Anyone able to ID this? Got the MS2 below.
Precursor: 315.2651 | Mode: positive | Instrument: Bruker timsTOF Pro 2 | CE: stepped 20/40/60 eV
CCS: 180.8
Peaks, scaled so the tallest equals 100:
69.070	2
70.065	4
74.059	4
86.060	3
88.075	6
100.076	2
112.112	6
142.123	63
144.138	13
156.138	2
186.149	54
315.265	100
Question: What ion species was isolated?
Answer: [M+H]+
Question: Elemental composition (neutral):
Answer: C17H34N2O3
Question: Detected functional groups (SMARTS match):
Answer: alcohol; tertiary amine; morpholine
Question: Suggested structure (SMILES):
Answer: CCC1(C)CN(CC(O)CN2CCOC(C)(CC)C2)CCO1
